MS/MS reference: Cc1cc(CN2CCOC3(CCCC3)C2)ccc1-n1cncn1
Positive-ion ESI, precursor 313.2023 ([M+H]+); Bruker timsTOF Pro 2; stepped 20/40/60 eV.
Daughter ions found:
91.055; 21 / 116.050; 3 / 117.058; 21 / 118.066; 50 / 145.077; 22 / 172.088; 100 / 313.203; 94
CCS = 181.8
